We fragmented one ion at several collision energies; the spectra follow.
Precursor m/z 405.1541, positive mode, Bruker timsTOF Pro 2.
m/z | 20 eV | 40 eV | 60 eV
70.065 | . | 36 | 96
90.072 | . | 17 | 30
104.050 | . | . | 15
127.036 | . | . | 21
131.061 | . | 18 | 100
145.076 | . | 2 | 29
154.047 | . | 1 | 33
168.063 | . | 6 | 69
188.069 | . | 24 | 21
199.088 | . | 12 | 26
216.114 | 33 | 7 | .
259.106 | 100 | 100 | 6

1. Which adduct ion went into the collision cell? [M+H]+
2. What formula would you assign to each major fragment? 259.106 C12H14F3N2O+, 145.076 C9H9N2+, 127.036 C7H5F2+, 104.050 C7H6N+, 70.065 C4H8N+
3. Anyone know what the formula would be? C20H19F3N4O2
4. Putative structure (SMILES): c1(C(F)(F)F)ccccc1NC(=O)CN(C)C(C)C(=O)Nc1ccccc1C#N
